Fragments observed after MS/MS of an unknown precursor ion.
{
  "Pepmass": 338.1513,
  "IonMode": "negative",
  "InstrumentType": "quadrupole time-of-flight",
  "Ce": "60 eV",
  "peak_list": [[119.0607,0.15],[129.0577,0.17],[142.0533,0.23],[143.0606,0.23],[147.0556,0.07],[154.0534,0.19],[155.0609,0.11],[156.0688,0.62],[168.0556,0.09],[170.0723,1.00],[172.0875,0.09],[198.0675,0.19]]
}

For [M-H]- the neutral molecule weighs 338.1513 + 1.0073 = 339.1586.
Searched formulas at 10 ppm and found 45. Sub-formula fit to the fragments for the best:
C19H21N3O3 +0.8 ppm, 100%
C12H21N9OS -1.2 ppm, 100%
C17H18FN7 -6.5 ppm, 100%
C15H17N9O +8.8 ppm, 100%
Product-ion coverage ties C19H21N3O3 with C17H18FN7; formula assigned as C19H21N3O3 (+0.8 ppm, RDBE 11).
Assigned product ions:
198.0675 C11H8N3O-, loss of C8H12O2
170.0723 C10H8N3-, loss of C9H12O3
154.0534 C10H6N2-, loss of C9H14NO3
143.0606 C9H7N2-, loss of C10H13NO3
142.0533 C9H6N2-, loss of C10H14NO3
Which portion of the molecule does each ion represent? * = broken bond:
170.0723 *NCc1cccc(-n2ccc(*)n2)c1
154.0534 *Cc1cccc(-n2ccc(*)n2)c1
143.0606 *c1cccc(-n2ccc(*)n2)c1
142.0533 *c1cccc(-n2ccc(*)n2)c1
Taken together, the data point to O=C(CC1=CCCCC1)NCc1cccc(-n2ccc(C(=O)O)n2)c1 (C19H21N3O3).
